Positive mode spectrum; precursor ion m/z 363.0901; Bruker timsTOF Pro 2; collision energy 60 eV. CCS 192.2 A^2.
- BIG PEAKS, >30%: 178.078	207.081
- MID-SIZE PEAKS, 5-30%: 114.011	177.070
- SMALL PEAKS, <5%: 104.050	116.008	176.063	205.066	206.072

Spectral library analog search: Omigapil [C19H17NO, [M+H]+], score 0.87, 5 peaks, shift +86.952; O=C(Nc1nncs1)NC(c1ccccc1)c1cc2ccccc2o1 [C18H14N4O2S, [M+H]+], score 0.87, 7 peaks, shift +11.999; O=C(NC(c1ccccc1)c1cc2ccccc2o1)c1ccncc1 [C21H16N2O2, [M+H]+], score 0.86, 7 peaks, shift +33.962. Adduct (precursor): [M+H]+. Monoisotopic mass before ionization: 362.0822. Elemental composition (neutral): C21H15ClN2O2. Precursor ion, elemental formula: C21H16ClN2O2+. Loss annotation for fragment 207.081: C6H5ClN2O. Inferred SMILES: O=C(NC(c1ccccc1)c1cc2ccccc2o1)c1ccncc1Cl. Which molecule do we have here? N-[(1-benzofuran-2-yl)(phenyl)methyl]-3-chloropyridine-4-carboxamide.
